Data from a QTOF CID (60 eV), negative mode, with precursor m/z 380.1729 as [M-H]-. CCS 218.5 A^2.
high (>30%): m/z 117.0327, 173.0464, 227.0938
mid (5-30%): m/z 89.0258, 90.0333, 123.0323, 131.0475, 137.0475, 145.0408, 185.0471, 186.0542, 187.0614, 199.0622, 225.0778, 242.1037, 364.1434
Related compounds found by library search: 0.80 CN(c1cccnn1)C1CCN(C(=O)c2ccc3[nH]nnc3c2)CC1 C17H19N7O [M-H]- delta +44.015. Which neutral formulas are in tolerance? C20H23N5O3 (+0.2 ppm), C17H24FN5O4 (-2.8 ppm), C18H28N3O4P (-4.1 ppm); 60 CHNOPSFCl formulas within 10 ppm. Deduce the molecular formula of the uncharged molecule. C20H23N5O3. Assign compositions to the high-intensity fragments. 364.1434 C19H18N5O3-, 227.0938 C12H11N4O-, 225.0778 C12H9N4O-, 199.0622 C10H7N4O-, 187.0614 C9H7N4O-, 185.0471 C9H5N4O-, 173.0464 C8H5N4O-, 117.0327 C8H5O-. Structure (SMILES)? COc1cc(NC2CCN(C(=O)c3ccc4[nH]nnc4c3)CC2)cc(OC)c1.
